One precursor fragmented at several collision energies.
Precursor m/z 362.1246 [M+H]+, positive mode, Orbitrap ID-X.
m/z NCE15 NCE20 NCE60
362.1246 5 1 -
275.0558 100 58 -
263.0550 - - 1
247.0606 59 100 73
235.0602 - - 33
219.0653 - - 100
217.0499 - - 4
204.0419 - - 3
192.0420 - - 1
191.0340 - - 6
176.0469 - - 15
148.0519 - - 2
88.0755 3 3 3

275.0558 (C14H11O6+) dominates at low energy and 219.0653 (C12H11O4+) at high energy.
What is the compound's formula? C18H19NO7. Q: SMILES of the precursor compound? c1(OC)cc2c(C)c(CC(=O)N3CCOCC3)c(=O)oc2c(C=O)c1O.
